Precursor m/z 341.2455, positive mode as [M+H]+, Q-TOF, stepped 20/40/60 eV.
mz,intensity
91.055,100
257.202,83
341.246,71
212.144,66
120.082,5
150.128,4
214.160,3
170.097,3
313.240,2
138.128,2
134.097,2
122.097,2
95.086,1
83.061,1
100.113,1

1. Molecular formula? C19H28N6
2. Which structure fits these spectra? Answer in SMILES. CC(NC1CCCC2CN(Cc3ccccc3)CC21)c1nnnn1C
